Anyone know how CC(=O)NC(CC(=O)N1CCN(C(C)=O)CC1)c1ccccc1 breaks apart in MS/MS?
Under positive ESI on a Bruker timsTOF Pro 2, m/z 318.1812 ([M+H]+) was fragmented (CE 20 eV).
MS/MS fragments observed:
mz,intensity,formula
106.066,18,C7H8N+
113.071,9,C5H9N2O+
129.103,26,C6H13N2O+
131.050,100,C9H7O+
148.076,96,C9H10NO+
155.082,7,C7H11N2O2+
190.087,93,C11H12NO2+
259.145,27,C15H19N2O2+
318.182,12,C17H24N3O3+
Collision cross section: 177.7
